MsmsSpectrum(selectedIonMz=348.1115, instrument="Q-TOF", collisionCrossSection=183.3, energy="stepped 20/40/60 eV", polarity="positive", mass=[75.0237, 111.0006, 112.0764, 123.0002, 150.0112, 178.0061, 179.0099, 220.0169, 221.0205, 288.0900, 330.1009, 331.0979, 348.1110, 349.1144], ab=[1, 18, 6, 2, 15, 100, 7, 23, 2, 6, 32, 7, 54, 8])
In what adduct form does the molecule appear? [M+H]+. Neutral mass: 347.1037. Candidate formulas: C10H18ClN9OS (-0.4 ppm), C18H13F4N3 (-1.0 ppm), C17H18ClN3O3 (+1.6 ppm), C14H25Cl2F2NS (-3.1 ppm), C10H23ClFN5OS2 (+7.4 ppm); 84 CHNOPSFCl formulas within 10 ppm. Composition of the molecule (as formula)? C17H18ClN3O3. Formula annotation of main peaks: 330.1009 C17H17ClN3O2+, 220.0169 C11H7ClNO2+, 178.0061 C9H5ClNO+, 150.0112 C8H5ClN+, 111.0006 C6H4Cl+. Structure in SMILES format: n1oc(C)c(C(=O)NCC2CCCC(=O)N2)c1-c1cccc(Cl)c1.
